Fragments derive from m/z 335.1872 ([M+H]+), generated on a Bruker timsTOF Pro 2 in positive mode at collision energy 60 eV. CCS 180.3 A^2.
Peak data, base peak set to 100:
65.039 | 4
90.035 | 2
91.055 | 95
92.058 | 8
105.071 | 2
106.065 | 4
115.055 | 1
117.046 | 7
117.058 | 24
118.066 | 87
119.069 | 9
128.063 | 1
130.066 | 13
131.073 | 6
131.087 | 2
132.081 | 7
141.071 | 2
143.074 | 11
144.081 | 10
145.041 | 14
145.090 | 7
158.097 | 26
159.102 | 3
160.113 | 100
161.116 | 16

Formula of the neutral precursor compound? C20H22N4O. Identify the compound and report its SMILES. CN(Cc1ccccc1N1CCCC1)C(=O)c1cn2ccccc2n1.
